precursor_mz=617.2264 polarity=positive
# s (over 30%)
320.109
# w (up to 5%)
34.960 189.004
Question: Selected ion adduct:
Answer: [2M+Na]+
Question: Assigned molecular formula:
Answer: C15H17F2NO3
Question: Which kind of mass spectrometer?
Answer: Bruker timsTOF Pro 2
Question: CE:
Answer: 40 eV
Question: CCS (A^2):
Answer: 234.9
